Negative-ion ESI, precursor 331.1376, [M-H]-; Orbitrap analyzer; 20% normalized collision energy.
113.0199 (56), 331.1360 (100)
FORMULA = C17H18F2N4O
PRECURSOR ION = C17H17F2N4O-
GROUPS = amide, benzene ring, pyrimidine, aryl fluoride
SMILES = O=C(Nc1cnc(N2CCCCCC2)nc1)c1cc(F)ccc1F
NAME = N-[2-(AZEPAN-1-YL)PYRIMIDIN-5-YL]-2,5-DIFLUOROBENZAMIDE
